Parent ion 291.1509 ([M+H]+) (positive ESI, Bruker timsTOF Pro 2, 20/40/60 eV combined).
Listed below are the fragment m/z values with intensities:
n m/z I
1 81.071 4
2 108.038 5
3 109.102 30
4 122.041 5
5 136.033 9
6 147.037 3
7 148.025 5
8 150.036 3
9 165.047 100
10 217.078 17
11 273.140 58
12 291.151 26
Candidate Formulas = C16H19FN2O2 (+2.0 ppm), C15H24ClFO2 (-4.4 ppm), C16H22N2OS (-5.7 ppm); 19 CHNOPSFCl formulas within 10 ppm
Formula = C16H19FN2O2
Precursor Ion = C16H20FN2O2+
Fragments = 273.140 C16H18FN2O+, 217.078 C12H10FN2O+, 165.047 C8H6FN2O+, 147.037 C8H4FN2+, 109.102 C8H13+, 81.071 C6H9+
Neutral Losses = H2O (water) to 273.140
Name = 6-fluoro-2-(2,2,5,5-tetramethyloxolan-3-yl)-1,2-dihydrophthalazin-1-one
Smiles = c12cnn(C3CC(C)(C)OC3(C)C)c(=O)c1ccc(F)c2
